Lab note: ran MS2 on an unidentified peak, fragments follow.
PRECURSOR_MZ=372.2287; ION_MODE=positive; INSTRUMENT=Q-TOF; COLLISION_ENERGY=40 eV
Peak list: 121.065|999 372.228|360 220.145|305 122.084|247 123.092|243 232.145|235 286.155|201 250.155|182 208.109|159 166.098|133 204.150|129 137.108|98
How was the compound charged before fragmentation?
[M+H]+
Looking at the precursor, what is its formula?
C21H30N3O3+
Neutral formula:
C21H29N3O3
From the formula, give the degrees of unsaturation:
9
Molecular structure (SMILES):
COc1ccc(CN(C(=O)c2ccnc(N(C)C)c2)C(CO)C(C)C)cc1
